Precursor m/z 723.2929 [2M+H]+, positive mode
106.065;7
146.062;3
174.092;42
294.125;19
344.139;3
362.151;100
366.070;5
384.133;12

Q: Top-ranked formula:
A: C21H19N3O3
Q: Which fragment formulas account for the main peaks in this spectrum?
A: 362.151 C21H20N3O3+, 344.139 C21H18N3O2+, 294.125 C17H16N3O2+, 174.092 C11H12NO+, 106.065 C7H8N+
Q: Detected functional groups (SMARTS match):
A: amide; benzene ring; pyridine
Q: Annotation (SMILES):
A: O=C(NCc1cccc(NC(=O)C2CC2)c1)c1cc2ccccc2c(=O)[nH]1
Q: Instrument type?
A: Bruker timsTOF Pro 2
Q: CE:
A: 20/40/60 eV combined
Q: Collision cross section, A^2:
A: 250.8
